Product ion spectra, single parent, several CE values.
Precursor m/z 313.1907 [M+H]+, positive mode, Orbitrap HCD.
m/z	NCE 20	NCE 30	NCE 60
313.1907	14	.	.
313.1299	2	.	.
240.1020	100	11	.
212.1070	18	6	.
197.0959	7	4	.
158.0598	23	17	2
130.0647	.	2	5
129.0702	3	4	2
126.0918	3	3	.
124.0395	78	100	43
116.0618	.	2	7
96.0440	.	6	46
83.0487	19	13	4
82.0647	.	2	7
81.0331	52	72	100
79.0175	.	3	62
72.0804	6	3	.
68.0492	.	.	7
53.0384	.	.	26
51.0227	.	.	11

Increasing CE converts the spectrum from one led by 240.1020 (C15H14NO2+) to one led by 81.0331 (C5H5O+).
1. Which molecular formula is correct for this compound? C19H24N2O2
2. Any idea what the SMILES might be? CCN(CC)Cc1ccc(C(=O)NC2Cc3ccccc3C2)o1
